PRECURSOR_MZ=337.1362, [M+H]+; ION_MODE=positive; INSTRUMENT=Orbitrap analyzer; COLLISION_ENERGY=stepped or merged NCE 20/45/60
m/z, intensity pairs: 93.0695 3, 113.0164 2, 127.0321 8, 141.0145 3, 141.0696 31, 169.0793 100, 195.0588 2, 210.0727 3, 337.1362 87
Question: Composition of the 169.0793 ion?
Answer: C8H13N2S+
Question: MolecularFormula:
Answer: C20H20N2OS
Question: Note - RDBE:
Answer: 12
Question: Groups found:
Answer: amide; benzene ring; thiazole
Question: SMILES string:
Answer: CC1CCc2nc(NC(=O)Cc3cccc4ccccc34)sc2C1
